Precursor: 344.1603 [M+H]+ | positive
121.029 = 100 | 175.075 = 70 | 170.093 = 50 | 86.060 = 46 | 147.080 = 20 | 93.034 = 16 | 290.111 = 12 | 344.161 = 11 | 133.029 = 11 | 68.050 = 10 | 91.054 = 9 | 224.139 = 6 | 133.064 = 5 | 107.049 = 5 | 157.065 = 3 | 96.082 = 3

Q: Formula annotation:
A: C18H21N3O4
Q: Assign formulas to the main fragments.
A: 175.075 C11H11O2+, 170.093 C7H12N3O2+, 147.080 C10H11O+, 121.029 C7H5O2+, 86.060 C4H8NO+
Q: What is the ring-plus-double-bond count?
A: 10
Q: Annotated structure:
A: Cc1noc(C2CC(O)CN2C(=O)c2ccccc2OC2CCC2)n1
Q: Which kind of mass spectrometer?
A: Bruker timsTOF Pro 2
Q: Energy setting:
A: stepped 20/40/60 eV
Q: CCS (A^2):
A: 175.7
